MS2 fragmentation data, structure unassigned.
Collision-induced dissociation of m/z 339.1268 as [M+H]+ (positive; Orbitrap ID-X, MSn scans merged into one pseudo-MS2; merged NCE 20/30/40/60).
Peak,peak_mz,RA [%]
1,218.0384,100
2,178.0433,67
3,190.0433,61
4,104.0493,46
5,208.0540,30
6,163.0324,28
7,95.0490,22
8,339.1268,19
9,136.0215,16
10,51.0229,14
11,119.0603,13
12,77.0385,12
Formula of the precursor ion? C18H19N4OS+
What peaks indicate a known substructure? 77.0385 = phenyl
Assigned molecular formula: C18H18N4OS
Double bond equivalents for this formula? 12
Please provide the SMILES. CCc1cccc(NC(=O)CSc2ncnn2-c2ccccc2)c1
